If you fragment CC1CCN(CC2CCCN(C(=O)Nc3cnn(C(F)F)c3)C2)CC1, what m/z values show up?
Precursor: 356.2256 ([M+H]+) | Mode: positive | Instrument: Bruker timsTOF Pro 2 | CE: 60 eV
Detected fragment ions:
**>30%** 112.1125, 98.0968
**5-30%** 70.0651, 69.0699, 96.0813, 81.0700
**<5%** 100.1128, 223.1807, 110.0357, 132.0369, 79.0539, 110.0966, 124.0763, 124.1128
CCS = 182.8
